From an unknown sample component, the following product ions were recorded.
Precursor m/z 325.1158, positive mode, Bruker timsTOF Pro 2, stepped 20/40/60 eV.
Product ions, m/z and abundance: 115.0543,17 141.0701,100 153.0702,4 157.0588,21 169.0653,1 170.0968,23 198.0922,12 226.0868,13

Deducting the [M+H]+ adduct from the precursor gives 325.1158 - 1.0073 = 324.1085 Da.
Formula: C16H15F3N2O2, -0.1 ppm, RDBE 9 (one of 61 candidates at 10 ppm).
How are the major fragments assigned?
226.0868 C14H12NO2+, loss of C2H4F3N
170.0968 C12H12N+, loss of C4H4F3NO2
157.0588 C4H8F3N2O+, loss of C12H8O
153.0702 C12H9+, loss of C4H7F3N2O2
141.0701 C11H9+, loss of C5H7F3N2O2
Assign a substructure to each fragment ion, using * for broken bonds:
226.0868 *C(=O)CNC(=O)Cc1ccc2ccccc2c1
157.0588 *NCC(=O)NCC(F)(F)F
141.0701 *Cc1ccc2ccccc2c1
Best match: 2-[2-(naphthalen-2-yl)acetamido]-N-(2,2,2-trifluoroethyl)acetamide (C16H15F3N2O2), SMILES O=C(CNC(=O)Cc1ccc2ccccc2c1)NCC(F)(F)F
